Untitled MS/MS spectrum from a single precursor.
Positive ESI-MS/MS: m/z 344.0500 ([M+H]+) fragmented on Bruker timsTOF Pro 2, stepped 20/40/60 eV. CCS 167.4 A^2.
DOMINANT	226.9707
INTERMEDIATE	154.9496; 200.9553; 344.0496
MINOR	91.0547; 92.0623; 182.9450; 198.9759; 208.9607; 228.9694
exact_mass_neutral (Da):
343.0419
Peak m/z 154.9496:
C6H4Br+
Single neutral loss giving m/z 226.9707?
C5H11NO2
Best-fit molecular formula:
C14H18BrNO4
Ring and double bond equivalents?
6
In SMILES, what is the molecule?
OCC1CN(Cc2cc3c(cc2Br)OCCO3)CC1O
